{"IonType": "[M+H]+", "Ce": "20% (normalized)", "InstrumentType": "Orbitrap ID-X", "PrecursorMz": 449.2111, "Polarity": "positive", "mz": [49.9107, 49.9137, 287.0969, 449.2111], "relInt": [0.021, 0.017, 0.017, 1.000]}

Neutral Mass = 448.2045
Candidate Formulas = C17H38Cl2N4O3S (-0.8 ppm), C24H28N6OS (-1.6 ppm), C20H36ClF3O3S (+2.8 ppm); 90 CHNOPSFCl formulas within 5 ppm
Formula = C24H28N6OS
Smiles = O=C(Cn1ccnc1-c1ccnc(N2CCSCC2)c1)N1CCN(c2ccccc2)CC1
Name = 1-(4-PHENYLPIPERAZIN-1-YL)-2-{2-[2-(THIOMORPHOLIN-4-YL)PYRIDIN-4-YL]-1H-IMIDAZOL-1-YL}ETHAN-1-ONE
